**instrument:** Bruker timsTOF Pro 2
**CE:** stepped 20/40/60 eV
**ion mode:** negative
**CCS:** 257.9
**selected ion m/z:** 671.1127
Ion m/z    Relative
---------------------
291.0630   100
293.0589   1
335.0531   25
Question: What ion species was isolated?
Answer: [2M-H]-
Question: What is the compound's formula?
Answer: C15H16N2O3S2
Question: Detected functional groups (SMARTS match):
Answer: carboxylic acid; amide; thiophene; thiazole
Question: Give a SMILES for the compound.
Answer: Cc1csc(C2(NC(=O)c3ccc(C(=O)O)s3)CCCC2)n1
